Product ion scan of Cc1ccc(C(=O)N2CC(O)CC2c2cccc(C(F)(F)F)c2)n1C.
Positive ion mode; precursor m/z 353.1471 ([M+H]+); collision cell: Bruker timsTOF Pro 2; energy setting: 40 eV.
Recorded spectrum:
> 30 %: 122.060. 5–30 %: 86.024 153.052 173.058 177.052. ≤ 5 %: 94.066 133.045 174.066 197.058.
